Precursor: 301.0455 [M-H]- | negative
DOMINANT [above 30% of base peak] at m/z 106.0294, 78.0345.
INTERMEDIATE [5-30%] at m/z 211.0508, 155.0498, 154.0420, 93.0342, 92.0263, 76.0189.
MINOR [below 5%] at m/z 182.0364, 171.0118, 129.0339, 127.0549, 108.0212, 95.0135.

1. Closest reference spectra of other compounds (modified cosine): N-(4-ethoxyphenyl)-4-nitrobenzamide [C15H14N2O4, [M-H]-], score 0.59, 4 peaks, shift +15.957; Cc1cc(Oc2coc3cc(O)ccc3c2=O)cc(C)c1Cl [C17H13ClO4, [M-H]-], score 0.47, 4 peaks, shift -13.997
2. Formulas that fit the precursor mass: C10H14F3O5P (-1.1 ppm), C14H10N2O6 (-3.7 ppm), C9H14Cl2F2N4O (+5.0 ppm); 29 CHNOPSFCl formulas within 5 ppm
3. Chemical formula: C14H10N2O6
4. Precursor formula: C14H9N2O6-
5. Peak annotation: 211.0508 C12H7N2O2-; 108.0212 C6H4O2-; 106.0294 C6H4NO-; 93.0342 C6H5O-; 92.0263 C6H4O-
6. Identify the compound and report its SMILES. O=C(O)c1cc(N=Nc2ccc(O)c(C(=O)O)c2)ccc1O
7. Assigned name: Olsalazine
8. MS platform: Orbitrap ID-X
9. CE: NCE 60%
